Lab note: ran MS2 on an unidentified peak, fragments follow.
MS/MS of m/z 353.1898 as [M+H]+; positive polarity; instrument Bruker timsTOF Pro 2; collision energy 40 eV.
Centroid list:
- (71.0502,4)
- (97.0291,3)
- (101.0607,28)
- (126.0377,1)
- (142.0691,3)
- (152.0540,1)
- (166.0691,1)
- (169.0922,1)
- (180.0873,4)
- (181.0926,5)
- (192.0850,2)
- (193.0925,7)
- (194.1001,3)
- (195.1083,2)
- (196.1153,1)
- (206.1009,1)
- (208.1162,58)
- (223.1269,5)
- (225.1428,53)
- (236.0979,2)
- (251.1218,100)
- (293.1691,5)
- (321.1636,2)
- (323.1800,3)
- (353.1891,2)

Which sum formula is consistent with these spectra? C18H28N2O3S. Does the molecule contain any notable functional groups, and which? amide, methoxy, piperidine, thiazole. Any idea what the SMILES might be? COC1(C(=O)N2CCC(c3nc(C(C)(C)C)cs3)CC2)CCOC1. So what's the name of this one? 4-(4-tert-butyl-1,3-thiazol-2-yl)-1-(3-methoxyoxolane-3-carbonyl)piperidine.
